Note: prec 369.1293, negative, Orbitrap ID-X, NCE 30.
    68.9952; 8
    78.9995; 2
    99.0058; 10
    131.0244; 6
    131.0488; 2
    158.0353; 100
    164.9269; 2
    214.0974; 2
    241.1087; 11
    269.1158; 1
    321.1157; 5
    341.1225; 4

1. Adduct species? [M-H]-
2. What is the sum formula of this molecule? C15H17F3N6O2
3. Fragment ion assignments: 131.0244 C7H3N2O-; 99.0058 C2H2F3O-; 68.9952 CF3-
4. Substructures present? urea; benzene ring; piperidine; trifluoromethyl
5. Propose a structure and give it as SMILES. C(OC1CCCN(C(=O)Nc2ccc(-n3cnnn3)cc2)C1)C(F)(F)F
